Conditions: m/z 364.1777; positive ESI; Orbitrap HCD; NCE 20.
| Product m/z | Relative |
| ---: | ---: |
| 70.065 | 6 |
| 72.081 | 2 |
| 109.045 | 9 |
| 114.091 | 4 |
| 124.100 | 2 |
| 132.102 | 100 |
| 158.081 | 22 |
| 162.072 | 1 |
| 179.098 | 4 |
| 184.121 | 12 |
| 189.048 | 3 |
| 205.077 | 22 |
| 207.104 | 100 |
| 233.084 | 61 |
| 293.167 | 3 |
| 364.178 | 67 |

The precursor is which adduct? [M+H]+. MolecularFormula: C17H22FN5O3. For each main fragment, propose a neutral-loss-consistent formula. 233.084 C11H10FN4O+, 207.104 C10H12FN4+, 158.081 C7H12NO3+, 132.102 C6H14NO2+, 109.045 C7H6F+. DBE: 9. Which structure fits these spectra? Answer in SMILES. Cc1c(NC(=O)N2CC(C)OC(CO)C2)nnn1Cc1cccc(F)c1.
